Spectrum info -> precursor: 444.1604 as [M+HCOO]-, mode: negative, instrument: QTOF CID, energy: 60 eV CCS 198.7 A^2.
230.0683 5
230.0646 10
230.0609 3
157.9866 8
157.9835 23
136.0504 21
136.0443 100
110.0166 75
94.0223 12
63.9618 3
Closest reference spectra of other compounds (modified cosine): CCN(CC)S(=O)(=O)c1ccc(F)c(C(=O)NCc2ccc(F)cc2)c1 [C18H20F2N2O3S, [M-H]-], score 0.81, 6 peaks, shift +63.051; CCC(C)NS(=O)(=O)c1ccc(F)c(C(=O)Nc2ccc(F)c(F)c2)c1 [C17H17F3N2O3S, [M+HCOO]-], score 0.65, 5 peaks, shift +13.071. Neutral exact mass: 399.1628. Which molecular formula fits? C18H26FN3O4S. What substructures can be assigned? amide; sulfonamide; benzene ring; pyrrolidine; aryl fluoride. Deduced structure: C(CNC(=O)c1cc(S(=O)(=O)N(CC)CC)ccc1F)C(=O)N1CCCC1. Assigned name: 5-(diethylsulfamoyl)-2-fluoro-N-[3-oxo-3-(pyrrolidin-1-yl)propyl]benzamide.
